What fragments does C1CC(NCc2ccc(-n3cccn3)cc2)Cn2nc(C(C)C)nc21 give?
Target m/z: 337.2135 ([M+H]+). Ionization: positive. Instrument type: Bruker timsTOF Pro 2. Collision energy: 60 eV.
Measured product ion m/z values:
big peaks (over 30%): [103.055 128.062 130.066 157.077]
mid-size peaks (5 to 30%): [77.039 89.039 90.047 127.055 142.053]
small peaks (up to 5%): [138.103 148.087 156.068]
CCS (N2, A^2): 175.4
